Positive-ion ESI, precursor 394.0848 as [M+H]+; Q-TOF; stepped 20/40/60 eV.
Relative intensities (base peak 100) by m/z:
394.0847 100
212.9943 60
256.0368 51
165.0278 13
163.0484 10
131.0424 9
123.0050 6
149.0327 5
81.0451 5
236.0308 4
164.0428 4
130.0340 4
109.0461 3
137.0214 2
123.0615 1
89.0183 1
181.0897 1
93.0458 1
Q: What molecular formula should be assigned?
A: C15H15F4N3O3S
Q: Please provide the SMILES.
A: c1(C(F)(F)F)cc(S(=O)(=O)N2CCOCC2c2ccc(F)cc2)n(C)n1
